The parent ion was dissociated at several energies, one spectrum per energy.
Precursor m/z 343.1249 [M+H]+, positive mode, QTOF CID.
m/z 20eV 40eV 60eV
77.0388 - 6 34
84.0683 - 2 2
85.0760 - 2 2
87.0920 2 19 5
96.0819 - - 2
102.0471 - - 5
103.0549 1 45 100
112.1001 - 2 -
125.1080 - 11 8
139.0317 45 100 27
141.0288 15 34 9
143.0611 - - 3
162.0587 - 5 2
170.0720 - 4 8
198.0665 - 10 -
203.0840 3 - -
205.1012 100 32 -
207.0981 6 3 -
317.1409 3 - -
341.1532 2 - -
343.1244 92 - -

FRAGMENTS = 139.0317 C6H7N2S+; 125.1080 C7H13N2+; 103.0549 C8H7+; 87.0920 C4H11N2+; 77.0388 C6H5+
FORMULA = C16H23ClN2O2S
SMILES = c1(C(C)N2CCN(C3CCS(=O)(=O)C3)CC2)cccc(Cl)c1
